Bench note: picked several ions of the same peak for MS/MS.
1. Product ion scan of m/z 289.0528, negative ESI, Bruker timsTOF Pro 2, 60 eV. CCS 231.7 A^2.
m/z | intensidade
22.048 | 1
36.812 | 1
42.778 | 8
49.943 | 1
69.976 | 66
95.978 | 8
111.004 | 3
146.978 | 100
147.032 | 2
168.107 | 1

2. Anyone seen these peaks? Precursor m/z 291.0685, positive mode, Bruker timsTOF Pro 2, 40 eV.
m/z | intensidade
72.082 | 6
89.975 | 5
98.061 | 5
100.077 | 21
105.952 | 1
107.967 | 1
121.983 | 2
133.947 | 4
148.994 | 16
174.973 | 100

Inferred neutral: 290.0601 from 289.0528 as [M-H]-; 290.0612 from 291.0685 as [M+H]+
Question: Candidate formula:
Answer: C10H15ClN4O2S
Question: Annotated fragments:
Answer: from the [M+H]+ precursor, 174.973 C5H4ClN2OS+; 148.994 C4H6ClN2S+; 100.077 C5H10NO+; 98.061 C5H8NO+; 72.082 C4H10N+
Question: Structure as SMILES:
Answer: Cc1nsc(NC(=O)NCC(C)(C)C(N)=O)c1Cl
